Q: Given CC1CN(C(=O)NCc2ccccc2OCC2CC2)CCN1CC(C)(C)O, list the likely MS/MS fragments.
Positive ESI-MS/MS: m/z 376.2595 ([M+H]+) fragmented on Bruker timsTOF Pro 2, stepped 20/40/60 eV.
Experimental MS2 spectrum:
strong (>30%): 173.166
medium (5-30%): 98.097 107.050 119.050 133.065 155.155 161.097 376.261
weak (<5%): 84.081 91.055 105.070 140.131 199.145 322.213
Ion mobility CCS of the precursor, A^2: 190.6
